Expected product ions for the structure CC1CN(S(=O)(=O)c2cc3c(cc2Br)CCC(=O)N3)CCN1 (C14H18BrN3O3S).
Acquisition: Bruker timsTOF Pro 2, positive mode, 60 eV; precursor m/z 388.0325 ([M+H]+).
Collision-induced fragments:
70.066 = 2;
85.077 = 100;
99.092 = 8;
117.058 = 5;
195.977 = 5
Collision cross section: 182.2
